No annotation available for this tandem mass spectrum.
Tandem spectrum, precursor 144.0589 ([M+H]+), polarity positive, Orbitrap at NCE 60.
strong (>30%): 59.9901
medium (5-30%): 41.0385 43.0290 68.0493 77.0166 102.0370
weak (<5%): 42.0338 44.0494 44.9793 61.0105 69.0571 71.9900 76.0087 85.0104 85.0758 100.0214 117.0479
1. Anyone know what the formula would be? C5H9N3S
2. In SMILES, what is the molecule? N#CCCCSC(=N)N
3. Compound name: Kevetrin
